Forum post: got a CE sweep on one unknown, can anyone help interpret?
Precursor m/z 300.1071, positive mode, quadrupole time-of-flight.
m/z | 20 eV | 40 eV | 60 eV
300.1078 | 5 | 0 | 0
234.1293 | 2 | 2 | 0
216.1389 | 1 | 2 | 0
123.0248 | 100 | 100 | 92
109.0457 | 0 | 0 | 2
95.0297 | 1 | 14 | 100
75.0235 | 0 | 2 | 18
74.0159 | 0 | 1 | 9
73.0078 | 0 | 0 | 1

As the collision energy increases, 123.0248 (C7H4FO+) gives way to 95.0297 (C6H4F+) as the dominant ion.
1. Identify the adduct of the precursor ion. [M+H]+
2. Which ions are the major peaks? 123.0248 C7H4FO+; 95.0297 C6H4F+; 75.0235 C6H3+
3. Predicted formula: C14H18FNO3S
4. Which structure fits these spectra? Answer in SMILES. CCCN(C(=O)c1ccccc1F)C1CCS(=O)(=O)C1
